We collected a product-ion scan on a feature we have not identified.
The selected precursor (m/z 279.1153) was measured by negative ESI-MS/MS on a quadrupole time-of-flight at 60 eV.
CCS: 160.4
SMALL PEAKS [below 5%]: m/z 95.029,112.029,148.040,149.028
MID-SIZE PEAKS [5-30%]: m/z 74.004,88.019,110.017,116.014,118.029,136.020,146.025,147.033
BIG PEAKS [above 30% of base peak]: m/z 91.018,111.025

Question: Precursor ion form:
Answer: [M-H]-
Question: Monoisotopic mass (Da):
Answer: 280.1223
Question: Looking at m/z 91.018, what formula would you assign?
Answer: C6H3O-
Question: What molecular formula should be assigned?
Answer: C14H17FN2O3
Question: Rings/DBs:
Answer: 7
Question: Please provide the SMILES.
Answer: NC(=O)CN(C(=O)c1c(O)cccc1F)C1CCCC1
